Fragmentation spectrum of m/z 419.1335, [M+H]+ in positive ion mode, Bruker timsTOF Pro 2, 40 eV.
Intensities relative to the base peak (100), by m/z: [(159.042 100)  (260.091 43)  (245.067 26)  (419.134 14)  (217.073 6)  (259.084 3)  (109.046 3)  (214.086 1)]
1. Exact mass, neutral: 418.1253
2. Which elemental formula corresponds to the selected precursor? C20H18F3N4O3+
3. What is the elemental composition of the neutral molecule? C20H17F3N4O3
4. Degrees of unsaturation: 13
5. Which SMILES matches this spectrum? COc1cc2c(cc1OC)n(Cc1cccc(C(F)(F)F)c1)c(=O)n1nc(C)nc21
